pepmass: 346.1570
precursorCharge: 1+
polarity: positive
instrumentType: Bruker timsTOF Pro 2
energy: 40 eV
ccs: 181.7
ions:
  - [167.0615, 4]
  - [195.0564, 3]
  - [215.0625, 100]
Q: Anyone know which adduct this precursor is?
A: [M+H]+
Q: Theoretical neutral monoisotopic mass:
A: 345.1489
Q: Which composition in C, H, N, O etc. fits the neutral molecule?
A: C18H20FN3O3
Q: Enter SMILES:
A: COCC1CN(C(=O)c2cccnc2Nc2ccccc2F)CCO1
